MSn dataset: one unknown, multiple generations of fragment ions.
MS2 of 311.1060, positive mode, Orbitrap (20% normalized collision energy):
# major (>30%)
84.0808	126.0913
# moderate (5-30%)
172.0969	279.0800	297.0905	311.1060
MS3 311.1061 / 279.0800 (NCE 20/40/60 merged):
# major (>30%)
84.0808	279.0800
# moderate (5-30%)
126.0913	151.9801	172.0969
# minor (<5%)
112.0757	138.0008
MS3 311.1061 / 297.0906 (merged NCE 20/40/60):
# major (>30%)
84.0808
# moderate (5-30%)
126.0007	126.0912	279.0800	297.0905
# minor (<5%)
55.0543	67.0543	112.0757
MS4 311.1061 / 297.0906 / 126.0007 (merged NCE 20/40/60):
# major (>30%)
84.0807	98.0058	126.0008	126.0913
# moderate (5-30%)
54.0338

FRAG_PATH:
C14H19N2O4S+, minus CH4O gives C13H15N2O3S+
C14H19N2O4S+, minus CH2 gives C13H17N2O4S+, minus C8H13NO3 gives C5H4NOS+
- Precursor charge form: [M+H]+
- Give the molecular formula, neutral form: C14H18N2O4S
- Propose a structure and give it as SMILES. COC(=O)c1csc(NC(=O)C2(C)CCN(C(C)=O)C2)c1
